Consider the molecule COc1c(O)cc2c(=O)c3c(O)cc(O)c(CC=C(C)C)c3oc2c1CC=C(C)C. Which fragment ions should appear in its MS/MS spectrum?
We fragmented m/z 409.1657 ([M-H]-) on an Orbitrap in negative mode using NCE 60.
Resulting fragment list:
255.028(14%)[C14H7O5-] 267.028(9%)[C15H7O5-] 268.036(11%)[C15H8O5-] 270.015(8%)[C14H6O6-] 282.015(26%) 283.023(10%)[C15H7O6-] 295.023(32%) 296.031(12%) 307.023(45%) 308.031(10%) 311.091(62%)[C18H15O5-] 319.059(7%)[C19H11O5-] 339.085(34%)[C19H15O6-] 351.085(100%) 375.121(17%)[C23H19O5-] 377.137(14%)[C23H21O5-]
